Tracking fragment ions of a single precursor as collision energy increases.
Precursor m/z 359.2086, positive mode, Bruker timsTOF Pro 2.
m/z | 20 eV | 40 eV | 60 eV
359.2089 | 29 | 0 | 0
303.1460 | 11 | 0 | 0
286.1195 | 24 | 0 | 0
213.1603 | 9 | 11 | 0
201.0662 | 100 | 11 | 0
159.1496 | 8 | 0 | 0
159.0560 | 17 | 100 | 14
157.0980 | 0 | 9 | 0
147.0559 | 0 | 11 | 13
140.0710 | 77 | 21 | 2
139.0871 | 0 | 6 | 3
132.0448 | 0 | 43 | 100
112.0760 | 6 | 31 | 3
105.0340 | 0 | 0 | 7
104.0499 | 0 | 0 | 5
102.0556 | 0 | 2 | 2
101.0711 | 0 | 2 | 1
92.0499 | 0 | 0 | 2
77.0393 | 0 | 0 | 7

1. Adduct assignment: [M+H]+
2. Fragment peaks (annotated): 303.1460 C15H19N4O3+; 286.1195 C15H16N3O3+; 213.1603 C11H21N2O2+; 201.0662 C11H9N2O2+; 159.0560 C9H7N2O+; 147.0559 C8H7N2O+; 140.0710 C7H10NO2+; 112.0760 C6H10NO+
3. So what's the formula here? C19H26N4O3
4. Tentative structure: CCN(CC(=O)NC(C)(C)C)C(=O)CCn1ncc(=O)c2ccccc21
